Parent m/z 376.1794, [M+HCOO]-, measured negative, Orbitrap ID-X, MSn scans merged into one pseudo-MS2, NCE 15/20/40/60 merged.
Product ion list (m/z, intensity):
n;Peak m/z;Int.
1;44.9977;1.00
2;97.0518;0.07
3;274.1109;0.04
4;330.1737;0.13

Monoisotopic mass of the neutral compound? 331.1808
Possible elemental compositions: C9H24ClF2N9 (+0.2 ppm), C17H22FN5O (+1.1 ppm), C15H27FN3O2P (-3.9 ppm); 11 CHNOPSFCl formulas within 5 ppm
Formula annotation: C17H22FN5O
Write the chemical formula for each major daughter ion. 330.1737 C17H21FN5O-; 274.1109 C13H13FN5O-; 97.0518 C3H5N4-
List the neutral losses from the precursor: CH2O2 (formic acid from the adduct) to 330.1737
Elucidated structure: CC(C)(C)n1ncnc1CNC(=O)NC1CCc2cc(F)ccc21
